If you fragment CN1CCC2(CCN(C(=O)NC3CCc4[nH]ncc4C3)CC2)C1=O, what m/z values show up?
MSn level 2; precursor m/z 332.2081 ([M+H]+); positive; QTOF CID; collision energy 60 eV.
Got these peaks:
[81.071,0.08] C6H9+; [93.071,0.07] C7H9+; [95.086,0.30] C7H11+; [96.081,0.28] C6H10N+; [110.097,0.27] C7H12N+; [112.076,0.14] C6H10NO+; [121.076,0.12] C7H9N2+; [124.076,0.21] C7H10NO+; [139.088,0.27] C7H11N2O+; [152.107,0.29] C9H14NO+
[167.119,1.00] C9H15N2O+; [169.135,0.41] C9H17N2O+
